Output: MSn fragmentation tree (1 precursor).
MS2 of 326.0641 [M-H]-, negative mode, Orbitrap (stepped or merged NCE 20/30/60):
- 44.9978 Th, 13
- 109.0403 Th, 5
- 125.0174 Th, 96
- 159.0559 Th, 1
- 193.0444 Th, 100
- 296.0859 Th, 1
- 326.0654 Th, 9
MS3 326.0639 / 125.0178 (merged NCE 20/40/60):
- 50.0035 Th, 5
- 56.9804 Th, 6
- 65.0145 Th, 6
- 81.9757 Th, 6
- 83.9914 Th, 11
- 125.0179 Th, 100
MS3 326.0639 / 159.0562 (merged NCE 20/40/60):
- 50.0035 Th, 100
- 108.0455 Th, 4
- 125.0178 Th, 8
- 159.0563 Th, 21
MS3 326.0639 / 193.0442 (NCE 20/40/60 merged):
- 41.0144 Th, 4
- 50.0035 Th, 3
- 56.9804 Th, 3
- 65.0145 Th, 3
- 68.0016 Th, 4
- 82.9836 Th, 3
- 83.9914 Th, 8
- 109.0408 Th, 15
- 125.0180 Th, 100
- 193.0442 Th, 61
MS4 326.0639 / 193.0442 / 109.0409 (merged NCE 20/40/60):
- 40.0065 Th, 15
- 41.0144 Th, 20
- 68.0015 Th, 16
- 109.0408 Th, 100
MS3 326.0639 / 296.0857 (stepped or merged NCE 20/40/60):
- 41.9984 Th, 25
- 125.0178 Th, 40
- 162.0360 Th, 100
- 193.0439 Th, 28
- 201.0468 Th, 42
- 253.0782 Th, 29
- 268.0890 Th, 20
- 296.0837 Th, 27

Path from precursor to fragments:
C13H16N3O3S2-, minus C8H11NO3S gives C5H5N2S-
C13H16N3O3S2-, minus C4H7NO2S gives C9H9N2OS-
1. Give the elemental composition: C13H17N3O3S2
2. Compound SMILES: O=C(Nc1nc2c(s1)CN(S(=O)(=O)C1CC1)CC2)C1CC1
